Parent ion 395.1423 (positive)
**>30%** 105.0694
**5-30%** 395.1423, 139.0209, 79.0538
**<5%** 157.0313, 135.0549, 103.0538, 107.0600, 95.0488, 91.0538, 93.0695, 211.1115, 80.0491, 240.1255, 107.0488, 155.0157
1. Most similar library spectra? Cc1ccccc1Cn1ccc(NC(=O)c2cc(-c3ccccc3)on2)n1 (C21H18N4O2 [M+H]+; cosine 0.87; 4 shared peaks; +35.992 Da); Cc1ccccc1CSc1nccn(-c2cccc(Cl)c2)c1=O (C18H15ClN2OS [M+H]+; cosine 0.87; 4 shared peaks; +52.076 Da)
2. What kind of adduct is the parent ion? [M+H]+
3. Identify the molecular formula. C22H22N2O3S
4. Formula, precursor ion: C22H23N2O3S+
5. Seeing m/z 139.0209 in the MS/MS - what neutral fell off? C15H16N2O2
6. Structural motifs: sulfonamide; benzene ring
7. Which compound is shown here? 4-methyl-N'-{3-[(4-methylbenzyl)oxy]benzylidene}benzenesulfonohydrazide
8. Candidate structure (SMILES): c1cc(C)ccc1S(=O)(=O)NN=Cc1cccc(OCc2ccc(C)cc2)c1
9. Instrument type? Orbitrap ID-X
10. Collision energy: merged NCE 20/30/60
